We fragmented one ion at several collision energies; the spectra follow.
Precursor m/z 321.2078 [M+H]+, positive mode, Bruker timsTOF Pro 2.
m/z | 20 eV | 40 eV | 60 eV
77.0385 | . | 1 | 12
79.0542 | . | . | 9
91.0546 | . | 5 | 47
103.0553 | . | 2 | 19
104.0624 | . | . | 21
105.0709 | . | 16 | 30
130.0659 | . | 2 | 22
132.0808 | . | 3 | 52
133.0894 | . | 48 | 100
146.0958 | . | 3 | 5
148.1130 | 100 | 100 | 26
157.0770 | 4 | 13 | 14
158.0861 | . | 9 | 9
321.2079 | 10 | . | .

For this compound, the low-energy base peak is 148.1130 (C10H14N+) and the high-energy base peak is 133.0894 (C9H11N+).
1. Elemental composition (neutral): C20H24N4
2. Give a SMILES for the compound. CN(C)CC(NCc1ccc(-n2ccnc2)cc1)c1ccccc1
